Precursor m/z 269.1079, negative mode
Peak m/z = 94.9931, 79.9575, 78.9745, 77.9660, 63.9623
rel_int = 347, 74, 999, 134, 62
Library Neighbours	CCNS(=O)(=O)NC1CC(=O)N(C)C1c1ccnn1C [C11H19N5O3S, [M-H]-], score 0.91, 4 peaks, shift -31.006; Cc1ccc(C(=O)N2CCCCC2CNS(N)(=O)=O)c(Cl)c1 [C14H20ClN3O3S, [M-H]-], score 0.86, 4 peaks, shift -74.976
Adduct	[M-H]-
Neutral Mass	270.1150
Formula	C11H18N4O2S
Smiles	Cc1cccc(N2CCC(NS(N)(=O)=O)CC2)n1
Instrument	Bruker timsTOF Pro 2
Collision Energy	60 eV
Ccs	168.3
